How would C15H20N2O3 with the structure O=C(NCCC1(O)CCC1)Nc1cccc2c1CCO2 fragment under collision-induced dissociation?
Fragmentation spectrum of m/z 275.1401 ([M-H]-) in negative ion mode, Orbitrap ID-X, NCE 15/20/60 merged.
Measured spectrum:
BEGIN PEAKS
1) 140.071 : 100
2) 134.061 : 44
3) 41.998 : 26
4) 66.034 : 10
5) 112.040 : 8
6) 58.029 : 6
7) 132.045 : 4
8) 70.029 : 3
9) 275.140 : 3
10) 67.018 : 2
END PEAKS
